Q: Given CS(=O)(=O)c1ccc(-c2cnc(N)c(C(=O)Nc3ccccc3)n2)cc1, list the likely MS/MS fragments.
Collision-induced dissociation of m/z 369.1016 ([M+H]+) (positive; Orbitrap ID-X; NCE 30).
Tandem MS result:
mz,intensity,formula
79.021,9,
164.131,4,
169.064,16,
170.071,8,C10H8N3+
221.039,3,
248.049,100,C11H10N3O2S+
266.060,60,
294.055,23,
351.092,7,C18H15N4O2S+
369.103,12,C18H17N4O3S+
